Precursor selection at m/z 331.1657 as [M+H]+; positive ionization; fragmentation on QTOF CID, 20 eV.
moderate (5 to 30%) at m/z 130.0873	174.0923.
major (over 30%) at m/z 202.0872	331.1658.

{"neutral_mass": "330.1580", "formula": "C18H22N2O4", "precursor_ion": "C18H23N2O4+", "fragments": "202.0872 C12H12NO2+, 174.0923 C11H12NO+, 130.0873 C6H12NO2+", "smiles": "CC1(C(=O)O)CCN(C(=O)CCC2Cc3ccccc3NC2=O)C1"}
